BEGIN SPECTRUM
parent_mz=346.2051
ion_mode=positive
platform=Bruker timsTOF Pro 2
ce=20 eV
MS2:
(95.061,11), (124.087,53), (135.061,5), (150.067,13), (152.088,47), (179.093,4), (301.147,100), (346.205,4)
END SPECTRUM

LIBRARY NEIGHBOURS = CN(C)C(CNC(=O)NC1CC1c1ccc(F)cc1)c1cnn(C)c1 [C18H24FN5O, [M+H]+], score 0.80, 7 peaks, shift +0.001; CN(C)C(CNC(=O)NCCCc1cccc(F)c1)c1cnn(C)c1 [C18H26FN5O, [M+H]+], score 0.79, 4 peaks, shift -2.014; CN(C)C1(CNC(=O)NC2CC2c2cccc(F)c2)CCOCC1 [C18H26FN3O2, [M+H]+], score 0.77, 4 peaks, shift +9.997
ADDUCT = [M+H]+
CANDIDATE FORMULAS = C20H28ClN3 (+1.9 ppm), C18H24FN5O (+3.9 ppm), C14H30ClF2N3O2 (-4.7 ppm), C13H24F5N5 (+7.6 ppm); 26 CHNOPSFCl formulas within 10 ppm
FORMULA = C18H24FN5O
PRECURSOR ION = C18H25FN5O+
FRAGMENTS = 301.147 C16H18FN4O+; 152.088 C9H11FN+; 124.087 C6H10N3+
GROUPS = tertiary amine, urea, benzene ring, pyrazole, aryl fluoride
SMILES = O=C(NCC(c1cnn(C)c1)N(C)C)NC1CC1c1cccc(F)c1
NAME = 1-[2-(dimethylamino)-2-(1-methyl-1H-pyrazol-4-yl)ethyl]-3-[2-(3-fluorophenyl)cyclopropyl]urea
